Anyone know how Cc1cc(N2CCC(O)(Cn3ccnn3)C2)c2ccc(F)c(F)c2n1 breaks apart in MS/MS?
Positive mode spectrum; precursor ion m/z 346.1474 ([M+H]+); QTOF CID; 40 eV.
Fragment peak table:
strong (>30%): 207.0737 [C11H9F2N2+] 261.1205 [C15H15F2N2+] 277.1151 [C15H15F2N2O+]
medium (5-30%): 179.0545 [C10H7F2N+] 193.0703 219.0731 [C12H9F2N2+] 220.0798 [C12H10F2N2+] 221.0889 [C12H11F2N2+] 263.0986 [C14H13F2N2O+]
weak (<5%): 180.0619 [C10H8F2N+] 187.0673 205.0580 [C11H7F2N2+]
